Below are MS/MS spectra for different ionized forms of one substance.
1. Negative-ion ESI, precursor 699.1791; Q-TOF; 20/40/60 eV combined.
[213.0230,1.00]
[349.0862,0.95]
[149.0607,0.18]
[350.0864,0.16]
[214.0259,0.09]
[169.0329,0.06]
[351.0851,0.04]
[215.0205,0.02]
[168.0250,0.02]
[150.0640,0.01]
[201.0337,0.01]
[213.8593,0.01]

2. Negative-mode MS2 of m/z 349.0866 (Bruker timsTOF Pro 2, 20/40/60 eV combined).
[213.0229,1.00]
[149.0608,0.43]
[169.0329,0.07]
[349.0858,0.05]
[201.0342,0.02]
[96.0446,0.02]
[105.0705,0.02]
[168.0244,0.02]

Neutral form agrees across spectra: 350.0932 from 699.1791 as [2M-H]-; 350.0939 from 349.0866 as [M-H]-.
{"formula": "C16H18N2O5S", "fragments": "from the [M-H]- precursor, 213.0229 C9H9O4S-, 169.0329 C8H9O2S-, 149.0608 C9H9O2-", "smiles": "Cc1cc(C)c(S(=O)(=O)Nc2c(C)noc2C2CC2)cc1C(=O)O"}
